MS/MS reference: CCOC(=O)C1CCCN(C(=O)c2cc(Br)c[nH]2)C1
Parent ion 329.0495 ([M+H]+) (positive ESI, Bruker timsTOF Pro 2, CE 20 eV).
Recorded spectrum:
                      m/z    relative abundance (%)
---------------------------------------------------
                   84.081                         2
                  112.076                         5
                  156.102                        13
                  158.118                       100
                  184.097                        19
                  283.008                         7
                  329.049                        12
Ion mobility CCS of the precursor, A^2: 165.6
